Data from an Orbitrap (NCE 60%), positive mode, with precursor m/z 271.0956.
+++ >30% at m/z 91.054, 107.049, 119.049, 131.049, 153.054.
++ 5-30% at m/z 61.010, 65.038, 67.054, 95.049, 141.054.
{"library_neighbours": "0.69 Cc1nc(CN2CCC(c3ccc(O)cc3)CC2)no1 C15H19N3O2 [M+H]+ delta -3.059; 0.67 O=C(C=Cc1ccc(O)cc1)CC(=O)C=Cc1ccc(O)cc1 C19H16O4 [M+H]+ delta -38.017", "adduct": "[M+H-H2O]+", "candidate_formulas": "C9H13FN6O4 (+2.3 ppm), C14H18F2O2S (-2.3 ppm), C16H16O5 (-3.1 ppm); 18 CHNOPSFCl formulas within 5 ppm", "formula": "C16H16O5", "groups": "ketone, phenol, methoxy, benzene ring", "smiles": "COc1cc(O)cc(O)c1CCC(=O)c1ccc(O)cc1", "name": "Loureirin D"}
